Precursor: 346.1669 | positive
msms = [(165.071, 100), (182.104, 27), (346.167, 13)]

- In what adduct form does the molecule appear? [M+H]+
- Candidate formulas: C17H20FN5O2 (-1.4 ppm), C9H22ClF2N9O (-2.2 ppm), C14H29F2NO2S2 (-3.3 ppm); 26 CHNOPSFCl formulas within 5 ppm
- Provide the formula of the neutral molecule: C17H20FN5O2
- Which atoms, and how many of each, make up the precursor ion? C17H21FN5O2+
- Top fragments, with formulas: 182.104 C7H12N5O+; 165.071 C10H10FO+
- Propose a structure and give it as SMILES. Cc1nc2n(n1)CCN(C(=O)NC1CCCOc3cc(F)ccc31)C2
- Instrument: Orbitrap ID-X
- CE: 20% (normalized)
